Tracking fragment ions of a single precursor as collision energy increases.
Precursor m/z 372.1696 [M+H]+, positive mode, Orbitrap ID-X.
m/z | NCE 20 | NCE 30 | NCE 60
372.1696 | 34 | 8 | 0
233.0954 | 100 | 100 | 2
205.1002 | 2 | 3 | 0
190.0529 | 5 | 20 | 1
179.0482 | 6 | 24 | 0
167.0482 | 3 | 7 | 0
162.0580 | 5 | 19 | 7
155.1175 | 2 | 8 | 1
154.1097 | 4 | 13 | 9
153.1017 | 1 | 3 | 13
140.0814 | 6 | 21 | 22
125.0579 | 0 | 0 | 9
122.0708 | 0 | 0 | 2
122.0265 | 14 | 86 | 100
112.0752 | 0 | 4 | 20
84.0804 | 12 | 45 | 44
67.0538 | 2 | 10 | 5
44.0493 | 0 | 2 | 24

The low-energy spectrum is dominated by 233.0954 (C9H17N2O3S+), the high-energy spectrum by 122.0265 (C3H8NO2S+).
Question: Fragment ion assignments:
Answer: 233.0954 C9H17N2O3S+; 190.0529 C7H12NO3S+; 179.0482 C5H11N2O3S+; 153.1017 C8H13N2O+; 140.0814 C6H10N3O+; 122.0265 C3H8NO2S+; 112.0752 C6H10NO+; 84.0804 C5H10N+
Question: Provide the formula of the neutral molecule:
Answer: C15H25N5O4S
Question: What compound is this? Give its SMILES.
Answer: CN(C)c1nccnc1OC1CCCN(C(=O)CN(C)S(C)(=O)=O)C1
